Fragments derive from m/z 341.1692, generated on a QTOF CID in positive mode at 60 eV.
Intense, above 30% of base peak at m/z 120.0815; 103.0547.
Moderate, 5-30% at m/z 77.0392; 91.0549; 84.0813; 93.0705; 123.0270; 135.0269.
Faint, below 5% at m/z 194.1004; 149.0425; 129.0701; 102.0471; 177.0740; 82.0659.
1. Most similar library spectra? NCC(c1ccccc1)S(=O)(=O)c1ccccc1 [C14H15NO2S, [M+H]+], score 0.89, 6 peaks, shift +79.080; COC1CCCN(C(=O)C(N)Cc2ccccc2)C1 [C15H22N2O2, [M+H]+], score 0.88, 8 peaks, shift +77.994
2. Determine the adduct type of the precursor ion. [M+H]+
3. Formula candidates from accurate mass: C20H24N2OS (+2.9 ppm), C11H24N4O8 (+7.4 ppm), C22H25ClO (+7.4 ppm), C11H23F2N6O2P (+9.1 ppm), C14H29ClN2O3S (+9.4 ppm); 48 CHNOPSFCl formulas within 10 ppm
4. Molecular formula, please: C20H24N2OS
5. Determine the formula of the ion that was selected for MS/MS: C20H25N2OS+
6. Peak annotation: 120.0815 C8H10N+, 103.0547 C8H7+, 77.0392 C6H5+
7. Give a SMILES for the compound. c1ccc(CC(N)C(=O)N2CCC(CSc3ccccc3)C2)cc1
8. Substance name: (2S)-2-amino-3-phenyl-1-{3-[(phenylsulfanyl)methyl]pyrrolidin-1-yl}propan-1-one
